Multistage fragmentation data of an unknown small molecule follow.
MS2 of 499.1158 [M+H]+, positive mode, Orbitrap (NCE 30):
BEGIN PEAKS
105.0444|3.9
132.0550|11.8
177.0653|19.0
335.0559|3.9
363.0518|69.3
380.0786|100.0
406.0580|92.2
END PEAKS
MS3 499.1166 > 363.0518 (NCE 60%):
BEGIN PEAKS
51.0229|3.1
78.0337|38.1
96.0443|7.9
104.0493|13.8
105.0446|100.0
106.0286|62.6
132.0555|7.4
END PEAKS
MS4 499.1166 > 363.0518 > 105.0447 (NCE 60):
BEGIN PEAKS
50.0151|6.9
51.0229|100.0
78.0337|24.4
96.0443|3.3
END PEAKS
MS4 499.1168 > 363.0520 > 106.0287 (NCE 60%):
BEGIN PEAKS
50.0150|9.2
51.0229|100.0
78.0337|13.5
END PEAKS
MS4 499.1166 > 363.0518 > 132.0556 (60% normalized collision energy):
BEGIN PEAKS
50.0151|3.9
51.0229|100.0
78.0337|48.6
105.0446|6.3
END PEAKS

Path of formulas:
C23H18F3N6O2S+ -(C7H8N2O)-> C16H10F3N4OS+ -(C10H5F3N2OS)-> C6H5N2+
Question: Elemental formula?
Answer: C23H17F3N6O2S
Question: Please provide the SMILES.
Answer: O=C(CSc1nnc(-c2ccncc2)n1-c1cccc(C(F)(F)F)c1)NC(=O)Nc1ccccc1
Question: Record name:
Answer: N-phenyl-N'-[({5-(4-pyridinyl)-4-[3-(trifluoromethyl)phenyl]-4H-1,2,4-triazol-3-yl}sulfanyl)acetyl]urea
